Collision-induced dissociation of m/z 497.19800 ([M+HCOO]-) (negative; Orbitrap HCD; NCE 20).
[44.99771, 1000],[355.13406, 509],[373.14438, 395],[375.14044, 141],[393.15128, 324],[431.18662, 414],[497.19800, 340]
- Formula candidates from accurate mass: C23H28N6O2S (+0.8 ppm), C24H30F2O6 (-2.8 ppm), C25H34F2OS2 (-4.7 ppm); 99 CHNOPSFCl formulas within 5 ppm
- What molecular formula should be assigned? C24H30F2O6
- Calculated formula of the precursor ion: C25H31F2O8-
- What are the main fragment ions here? 431.18662 C24H28FO6-
- What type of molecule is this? Lipids and lipid-like molecules > Steroids and steroid derivatives > Hydroxysteroids
- Any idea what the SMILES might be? CC1(C)OC2CC3C4CC(F)C5=CC(=O)C=CC5(C)C4(F)C(O)CC3(C)C2(C(=O)CO)O1
- Compound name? Fluocinolone acetonide
